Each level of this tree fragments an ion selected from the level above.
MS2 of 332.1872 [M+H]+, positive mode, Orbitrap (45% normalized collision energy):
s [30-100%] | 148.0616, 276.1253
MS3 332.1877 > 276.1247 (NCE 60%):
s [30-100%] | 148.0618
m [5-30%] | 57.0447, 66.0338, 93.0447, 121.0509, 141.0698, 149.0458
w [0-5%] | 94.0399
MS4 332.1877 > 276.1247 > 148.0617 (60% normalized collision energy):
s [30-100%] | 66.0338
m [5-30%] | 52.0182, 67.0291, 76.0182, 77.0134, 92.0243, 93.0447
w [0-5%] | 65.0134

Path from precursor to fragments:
C20H22N5+ -(C4H8)-> C16H14N5+ -(C10H8)-> C6H6N5+
Question: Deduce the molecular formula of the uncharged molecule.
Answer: C20H21N5
Question: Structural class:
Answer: Naphthalenes
Question: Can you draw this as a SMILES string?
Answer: CC(C)(C)n1nc(Cc2cccc3ccccc23)c2c(N)ncnc21
